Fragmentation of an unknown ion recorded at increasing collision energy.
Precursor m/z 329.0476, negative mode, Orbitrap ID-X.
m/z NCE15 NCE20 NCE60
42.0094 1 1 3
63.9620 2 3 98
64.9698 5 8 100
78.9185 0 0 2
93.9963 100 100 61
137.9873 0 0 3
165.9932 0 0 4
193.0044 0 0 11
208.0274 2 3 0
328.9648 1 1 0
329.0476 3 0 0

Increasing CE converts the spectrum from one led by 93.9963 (CH4NO2S-) to one led by 64.9698 (HO2S-).
Q: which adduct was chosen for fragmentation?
[M-H]-
What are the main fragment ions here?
193.0044 C8H4ClN3O-; 93.9963 CH4NO2S-; 64.9698 HO2S-; 63.9620 O2S-
Which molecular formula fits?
C12H15ClN4O3S
Proposed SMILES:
CNS(=O)(=O)CCn1cc(-c2ccc(OC)cc2Cl)nn1
